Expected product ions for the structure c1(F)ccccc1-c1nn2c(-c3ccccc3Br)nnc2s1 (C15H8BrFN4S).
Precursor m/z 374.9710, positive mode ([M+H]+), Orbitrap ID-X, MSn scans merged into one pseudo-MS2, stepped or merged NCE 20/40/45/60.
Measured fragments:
51.0229 8%
57.0135 11%
75.0228 14%
83.0290 23%
102.0337 12%
103.0415 14%
109.0321 10%
120.0442 8%
123.0352 4%
130.0398 26%
135.0351 18%
136.0430 19%
139.0011 22%
181.9599 64%
237.0698 4%
374.9707 100%
